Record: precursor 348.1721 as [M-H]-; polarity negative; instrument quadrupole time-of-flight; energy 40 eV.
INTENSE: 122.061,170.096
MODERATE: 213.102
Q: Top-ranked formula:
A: C21H23N3O2
Q: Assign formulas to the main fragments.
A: 213.102 C13H13N2O-; 170.096 C12H12N-; 122.061 C7H8NO-
Q: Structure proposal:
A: Cc1cc(C)c(CNC(=O)c2cc(C(C)C)nc3ccccc23)c(=O)[nH]1
